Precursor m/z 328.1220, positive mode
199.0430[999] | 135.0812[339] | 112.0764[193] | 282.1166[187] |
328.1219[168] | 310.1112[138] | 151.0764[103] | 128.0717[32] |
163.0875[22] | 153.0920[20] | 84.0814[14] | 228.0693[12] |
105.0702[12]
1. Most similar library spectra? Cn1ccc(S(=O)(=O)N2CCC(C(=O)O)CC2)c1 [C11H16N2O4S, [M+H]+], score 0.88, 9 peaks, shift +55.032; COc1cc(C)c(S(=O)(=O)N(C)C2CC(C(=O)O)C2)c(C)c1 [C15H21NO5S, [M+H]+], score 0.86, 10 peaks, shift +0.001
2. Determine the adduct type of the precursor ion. [M+H]+
3. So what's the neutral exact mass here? 327.1140
4. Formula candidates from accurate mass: C15H21NO5S (+2.1 ppm), C14H22N3O2PS (-7.1 ppm), C12H23Cl2N3O3 (+9.4 ppm), C12H17N5O6 (-9.7 ppm), C19H21NS2 (+9.7 ppm); 49 CHNOPSFCl formulas within 10 ppm
5. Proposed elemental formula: C15H21NO5S
6. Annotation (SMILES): COc1cc(C)c(S(=O)(=O)N2CCC(C(=O)O)CC2)cc1C
7. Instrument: Bruker timsTOF Pro 2
8. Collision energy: 20 eV
9. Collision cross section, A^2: 173.0
